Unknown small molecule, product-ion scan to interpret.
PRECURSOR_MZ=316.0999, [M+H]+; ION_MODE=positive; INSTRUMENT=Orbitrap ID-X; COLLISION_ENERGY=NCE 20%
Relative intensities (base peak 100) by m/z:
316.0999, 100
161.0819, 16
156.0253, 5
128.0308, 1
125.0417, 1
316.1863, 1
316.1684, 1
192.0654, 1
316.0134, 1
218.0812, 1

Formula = C15H11F2N5O
Smiles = O=C(Nc1ccc(F)c(F)c1)c1ccc2nnc(C3CC3)n2n1
